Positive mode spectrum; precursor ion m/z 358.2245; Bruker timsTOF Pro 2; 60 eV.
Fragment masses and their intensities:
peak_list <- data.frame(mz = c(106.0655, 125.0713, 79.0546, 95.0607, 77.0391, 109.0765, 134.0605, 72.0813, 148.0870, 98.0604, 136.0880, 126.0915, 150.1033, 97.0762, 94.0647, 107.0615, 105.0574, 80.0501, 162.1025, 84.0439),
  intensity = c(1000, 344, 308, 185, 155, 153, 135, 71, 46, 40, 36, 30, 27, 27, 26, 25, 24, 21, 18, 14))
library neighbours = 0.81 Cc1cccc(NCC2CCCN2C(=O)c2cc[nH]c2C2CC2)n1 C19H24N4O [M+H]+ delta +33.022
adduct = [M+H]+
formula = C19H27N5O2
precursor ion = C19H28N5O2+
fragments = 125.0713 C6H9N2O+; 109.0765 C6H9N2+; 106.0655 C7H8N+; 95.0607 C5H7N2+; 77.0391 C6H5+
rdbe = 9
smiles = CCN1CCOC(CNC(=O)c2cc[nH]c2C2CC2)C1c1cnn(C)c1
